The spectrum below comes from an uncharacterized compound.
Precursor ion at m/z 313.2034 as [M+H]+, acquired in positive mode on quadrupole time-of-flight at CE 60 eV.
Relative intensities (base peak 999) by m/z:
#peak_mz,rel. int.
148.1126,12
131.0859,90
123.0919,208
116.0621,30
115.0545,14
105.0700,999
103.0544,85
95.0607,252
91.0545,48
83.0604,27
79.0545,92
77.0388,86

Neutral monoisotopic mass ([M+H]+): 313.2034 - 1.0073 = 312.1961 Da
Searched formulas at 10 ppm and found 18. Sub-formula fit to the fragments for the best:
C15H25FN4O2 -0.1 ppm, 99%
C16H29N2O2P -1.7 ppm, 99%
C18H24N4O +3.6 ppm, 100%
C11H21FN10 +8.5 ppm, 100%
Candidates C18H24N4O and C11H21FN10 share identical fragment coverage; final call C18H24N4O (+3.6 ppm, RDBE 9).
Proposed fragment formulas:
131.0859 C10H11+, loss of C8H14N4O
123.0919 C7H11N2+, loss of C11H14N2O
116.0621 C9H8+, loss of C9H17N4O
105.0700 C8H9+, loss of C10H16N4O
103.0544 C8H7+, loss of C10H18N4O
95.0607 C5H7N2+, loss of C13H18N2O
91.0545 C7H7+, loss of C11H18N4O; benzyl/tropylium
79.0545 C6H7+, loss of C12H18N4O
77.0388 C6H5+, loss of C12H20N4O; phenyl
Give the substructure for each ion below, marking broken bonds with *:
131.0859 *CCCc1ccccc1C*
123.0919 *C(C)Cc1cc(C)[nH]n1
95.0607 *Cc1cc(C)[nH]n1
79.0545 *c1ccccc1*
The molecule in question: N-[1-(5-methyl-1H-pyrazol-3-yl)propan-2-yl]-2,3,4,5-tetrahydro-1H-2-benzazepine-2-carboxamide (C18H24N4O), SMILES Cc1cc(CC(C)NC(=O)N2CCCc3ccccc3C2)n[nH]1.
